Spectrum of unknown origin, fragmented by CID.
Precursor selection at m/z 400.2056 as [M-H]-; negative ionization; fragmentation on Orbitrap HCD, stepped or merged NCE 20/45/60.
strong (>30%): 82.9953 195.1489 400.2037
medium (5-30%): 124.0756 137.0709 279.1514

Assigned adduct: [M-H]-. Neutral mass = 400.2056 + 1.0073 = 401.2129 Da.
5 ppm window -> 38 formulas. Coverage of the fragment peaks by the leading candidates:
C12H29F2N9O2S -1.1 ppm, 100%
C15H28FN9OS +1.8 ppm, 100%
C22H31N3O2S -2.0 ppm, 100%
C19H32FN3O3S -4.9 ppm, 100%
Coverage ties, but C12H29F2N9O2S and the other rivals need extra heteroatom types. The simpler C22H31N3O2S is right (-2.0 ppm; RDBE 9).
Which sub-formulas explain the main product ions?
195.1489 C11H19N2O-, loss of C11H11NOS
137.0709 C7H9N2O-, loss of C15H21NOS
124.0756 C7H10NO-, loss of C15H20N2OS
82.9953 C4H3S-, loss of C18H27N3O2
Q: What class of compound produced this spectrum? N-acylpiperidines
It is 2-[1-(3,5-DIMETHYL-1H-PYRROLE-2-CARBONYL)PIPERIDIN-4-YL]-N-[2-METHYL-1-(THIOPHEN-2-YL)PROPYL]ACETAMIDE, C22H31N3O2S; SMILES string Cc1cc(C)c(C(=O)N2CCC(CC(=O)NC(c3cccs3)C(C)C)CC2)[nH]1.
